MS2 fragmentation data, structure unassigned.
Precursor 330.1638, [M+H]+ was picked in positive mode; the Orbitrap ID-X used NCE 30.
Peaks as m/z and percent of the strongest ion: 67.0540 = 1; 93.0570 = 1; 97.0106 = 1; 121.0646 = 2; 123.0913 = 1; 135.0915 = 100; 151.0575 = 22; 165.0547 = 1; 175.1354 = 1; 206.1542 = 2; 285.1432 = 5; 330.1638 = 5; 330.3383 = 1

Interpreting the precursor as [M+H]+ gives M = 330.1638 - 1.0073, i.e. 329.1565 Da.
Formula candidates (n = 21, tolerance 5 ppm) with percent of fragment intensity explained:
C18H23N3OS +1.0 ppm, 99%
C10H19N9O4 +1.6 ppm, 97%
C15H24FN3O2S -2.4 ppm, 99%
C15H21F2N3O3 +4.3 ppm, 80%
Coverage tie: C18H23N3OS and C15H24FN3O2S. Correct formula C18H23N3OS, mass error +1.0 ppm, RDBE 9.
Fragment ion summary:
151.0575 C9H11S+, loss of C9H13N3O
135.0915 C8H11N2+, loss of C10H13NOS
Fragment-to-structure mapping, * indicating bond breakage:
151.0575 *C1(c2cccs2)CCCC1
135.0915 *Cc1cc(C2CC2)n(C)n1
The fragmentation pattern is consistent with Cn1nc(CNC(=O)C2(c3cccs3)CCCC2)cc1C1CC1, formula C18H23N3OS.
